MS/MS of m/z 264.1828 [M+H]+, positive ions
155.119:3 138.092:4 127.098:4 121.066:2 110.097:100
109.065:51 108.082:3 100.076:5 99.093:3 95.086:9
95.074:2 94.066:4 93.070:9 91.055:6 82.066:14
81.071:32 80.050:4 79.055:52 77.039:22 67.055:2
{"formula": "C13H21N5O", "smiles": "CCn1cc(CNC(=O)C2NCC23CCCC3)nn1", "instrument": "Bruker timsTOF Pro 2", "collision_energy": "40 eV"}
